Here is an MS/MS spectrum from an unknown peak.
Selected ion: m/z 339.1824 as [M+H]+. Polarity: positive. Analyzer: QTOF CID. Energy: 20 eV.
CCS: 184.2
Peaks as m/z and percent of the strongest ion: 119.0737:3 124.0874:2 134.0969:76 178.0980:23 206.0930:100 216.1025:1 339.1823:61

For [M+H]+ the neutral molecule weighs 339.1824 - 1.0073 = 338.1751.
Formula: C19H22N4O2, +2.5 ppm, RDBE 11 (one of 38 candidates at 10 ppm).
How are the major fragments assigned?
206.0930 C10H12N3O2+, loss of C9H11N
178.0980 C9H12N3O+, loss of C10H11NO
134.0969 C9H12N+, loss of C10H11N3O2
Explained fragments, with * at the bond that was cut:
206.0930 *C(=O)CC(*)C(=O)N1CCCc2n[nH]cc21
134.0969 *CN(*)c1ccccc1CC
Compound: CCc1ccccc1N1CC(C(=O)N2CCCc3n[nH]cc32)CC1=O; Formula: C19H22N4O2
